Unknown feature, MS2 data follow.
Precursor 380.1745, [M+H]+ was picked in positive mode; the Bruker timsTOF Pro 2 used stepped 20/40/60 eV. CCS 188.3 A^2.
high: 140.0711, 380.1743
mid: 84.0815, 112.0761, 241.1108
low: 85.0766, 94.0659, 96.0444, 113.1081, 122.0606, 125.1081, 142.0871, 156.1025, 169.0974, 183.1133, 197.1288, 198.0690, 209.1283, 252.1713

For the [M+H]+ case the neutral comes to 380.1745 - 1.0073 = 379.1672 Da.
76 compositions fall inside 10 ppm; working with C19H26ClN3O3 (+2.5 ppm; RDBE 8).
Fragments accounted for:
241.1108 C12H18ClN2O+, loss of C7H9NO2
197.1288 C10H17N2O2+, loss of C9H10ClNO
169.0974 C8H13N2O2+, loss of C11H14ClNO
140.0711 C7H10NO2+, loss of C12H17ClN2O
122.0606 C7H8NO+, loss of C12H19ClN2O2
112.0761 C6H10NO+, loss of C13H17ClN2O2
94.0659 C6H8N+, loss of C13H19ClN2O3
84.0815 C5H10N+, loss of C14H17ClN2O3; tetrahydropyridinium (piperidine type)
Record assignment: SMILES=CN1CCC(C(=O)N2CCN(CCOc3ccc(Cl)cc3)CC2)CC1=O; formula=C19H26ClN3O3
